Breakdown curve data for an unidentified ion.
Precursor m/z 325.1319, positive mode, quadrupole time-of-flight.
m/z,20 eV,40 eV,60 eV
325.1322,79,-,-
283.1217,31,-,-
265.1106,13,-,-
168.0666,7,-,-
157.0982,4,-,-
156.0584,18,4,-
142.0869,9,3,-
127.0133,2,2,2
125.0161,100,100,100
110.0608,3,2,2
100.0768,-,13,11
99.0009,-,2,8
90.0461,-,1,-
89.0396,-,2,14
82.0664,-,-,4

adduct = [M+H]+
fragments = 283.1217 C14H20ClN2O2+, 265.1106 C14H18ClN2O+, 156.0584 C8H11ClN+, 125.0161 C7H6Cl+, 100.0768 C5H10NO+, 89.0396 C7H5+
formula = C16H21ClN2O3
smiles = CC(=O)N1CCCC(O)(C(=O)N(C)Cc2ccccc2Cl)C1
